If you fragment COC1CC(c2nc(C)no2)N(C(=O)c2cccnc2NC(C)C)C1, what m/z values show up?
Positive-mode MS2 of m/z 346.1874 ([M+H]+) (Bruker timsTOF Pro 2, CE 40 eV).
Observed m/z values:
**HIGH (30-100%)** 121.040 145.077 163.087
**MID (5-30%)** 93.045
**LOW (0-5%)** 123.055
Ion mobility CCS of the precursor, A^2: 180.6
